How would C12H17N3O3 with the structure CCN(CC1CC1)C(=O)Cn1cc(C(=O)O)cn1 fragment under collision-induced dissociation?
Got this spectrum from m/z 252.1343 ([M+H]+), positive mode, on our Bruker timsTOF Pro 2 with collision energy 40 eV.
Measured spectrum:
79.0287;2 C4H3N2+
80.0133;11 C4H2NO+
81.0446;9 C4H5N2+
86.0596;5 C4H8NO+
95.0245;9 C4H3N2O+
105.0585;2 C7H7N+
107.0244;4 C5H3N2O+
125.0348;100 C5H5N2O2+
135.0908;2
152.0456;3 C6H6N3O2+
180.0762;3 C8H10N3O2+
